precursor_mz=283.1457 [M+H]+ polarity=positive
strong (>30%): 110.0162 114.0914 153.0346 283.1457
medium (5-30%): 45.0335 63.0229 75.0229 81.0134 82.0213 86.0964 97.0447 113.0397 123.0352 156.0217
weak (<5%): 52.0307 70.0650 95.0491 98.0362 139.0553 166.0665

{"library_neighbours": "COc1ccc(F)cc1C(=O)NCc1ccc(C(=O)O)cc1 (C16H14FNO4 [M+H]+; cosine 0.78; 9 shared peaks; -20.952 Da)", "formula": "C14H19FN2O3", "fragments": "153.0346 C8H6FO2+, 114.0914 C6H12NO+, 113.0397 C6H6FO+, 110.0162 C6H3FO+, 97.0447 C6H6F+, 82.0213 C5H3F+, 81.0134 C5H2F+, 75.0229 C6H3+", "groups": "amide; methoxy; tertiary amine; benzene ring; morpholine; aryl fluoride", "smiles": "C1(CNC(=O)c2cc(F)ccc2OC)CN(C)CCO1", "instrument": "Orbitrap ID-X, MSn scans merged into one pseudo-MS2", "collision_energy": "stepped or merged NCE 20/30/40/60"}
